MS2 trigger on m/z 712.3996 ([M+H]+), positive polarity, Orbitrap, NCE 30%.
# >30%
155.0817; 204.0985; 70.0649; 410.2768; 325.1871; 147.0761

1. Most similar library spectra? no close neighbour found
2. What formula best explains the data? C31H53N9O10
3. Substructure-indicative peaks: 70.0649 = pyrrolinium (proline/pyrrolidine immonium)
4. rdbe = 10
5. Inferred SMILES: CCC(C)C(NC(=O)CNC(=O)C(CC(C)C)NC(=O)C1CCCN1C(=O)CN)C(=O)NC(C)C(=O)NCC(=O)NC(CCC(N)=O)C(=O)O
6. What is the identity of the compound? Gplgiagq
